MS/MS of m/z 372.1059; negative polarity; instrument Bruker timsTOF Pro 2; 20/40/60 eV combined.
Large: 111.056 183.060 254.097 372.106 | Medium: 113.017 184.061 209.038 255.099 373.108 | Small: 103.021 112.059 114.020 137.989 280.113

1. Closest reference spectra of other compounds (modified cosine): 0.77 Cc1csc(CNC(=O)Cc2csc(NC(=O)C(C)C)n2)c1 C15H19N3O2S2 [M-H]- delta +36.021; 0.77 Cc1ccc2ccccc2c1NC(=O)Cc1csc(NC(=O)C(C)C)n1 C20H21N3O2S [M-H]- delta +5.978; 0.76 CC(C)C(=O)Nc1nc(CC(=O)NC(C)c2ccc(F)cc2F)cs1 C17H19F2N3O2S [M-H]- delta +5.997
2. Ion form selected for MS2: [M-H]-
3. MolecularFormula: C15H23N3O4S2
4. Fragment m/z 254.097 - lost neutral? C4H6O2S
5. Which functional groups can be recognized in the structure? amide; sulfone; thiazole
6. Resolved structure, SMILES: CCN(C(=O)Cc1csc(NC(=O)C(C)C)n1)C1CCS(=O)(=O)C1
